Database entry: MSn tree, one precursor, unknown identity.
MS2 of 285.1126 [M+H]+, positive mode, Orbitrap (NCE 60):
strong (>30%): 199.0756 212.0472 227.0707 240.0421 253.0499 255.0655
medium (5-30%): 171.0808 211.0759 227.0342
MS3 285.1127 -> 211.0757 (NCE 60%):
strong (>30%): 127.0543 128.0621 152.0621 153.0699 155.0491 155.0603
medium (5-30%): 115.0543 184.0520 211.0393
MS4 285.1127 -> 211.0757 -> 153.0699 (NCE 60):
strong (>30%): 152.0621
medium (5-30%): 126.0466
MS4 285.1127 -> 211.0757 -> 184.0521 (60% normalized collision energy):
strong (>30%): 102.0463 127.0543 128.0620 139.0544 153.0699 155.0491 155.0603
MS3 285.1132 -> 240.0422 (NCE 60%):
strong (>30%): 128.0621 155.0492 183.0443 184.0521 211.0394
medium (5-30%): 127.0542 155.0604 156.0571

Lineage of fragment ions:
C17H17O4+ -(C3H6O2)-> C14H11O2+ -(C2H2O2)-> C12H9+
C17H17O4+ -(C3H6O2)-> C14H11O2+ -(C2H3)-> C12H8O2+
C17H17O4+ -(C3H9)-> C14H8O4+
1. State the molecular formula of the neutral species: C17H16O4
2. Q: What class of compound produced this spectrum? Furanocoumarins
3. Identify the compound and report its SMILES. C=CC(C)(C)c1c2ccoc2c(OC)c2oc(=O)ccc12
4. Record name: Benahorin
5. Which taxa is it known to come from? Ruta pinnata
